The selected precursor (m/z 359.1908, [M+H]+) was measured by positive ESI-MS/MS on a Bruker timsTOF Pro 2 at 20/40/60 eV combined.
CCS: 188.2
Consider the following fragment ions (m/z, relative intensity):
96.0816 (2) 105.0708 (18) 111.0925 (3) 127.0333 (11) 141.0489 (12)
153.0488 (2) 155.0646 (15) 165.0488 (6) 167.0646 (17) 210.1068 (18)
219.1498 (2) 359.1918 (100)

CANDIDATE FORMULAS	C19H26N4OS (+2.2 ppm), C17H31N2O2PS (-2.4 ppm), C11H22N10O4 (+2.7 ppm), C24H23FN2 (-2.8 ppm), C21H24F2N2O (-6.0 ppm); 55 CHNOPSFCl formulas within 10 ppm
FORMULA	C19H26N4OS
SMILES	Cc1ccc(CNC(=O)CN2CCCN(c3nc(C)cs3)CC2)cc1
NAME	2-[4-(4-methyl-1,3-thiazol-2-yl)-1,4-diazepan-1-yl]-N-[(4-methylphenyl)methyl]acetamide
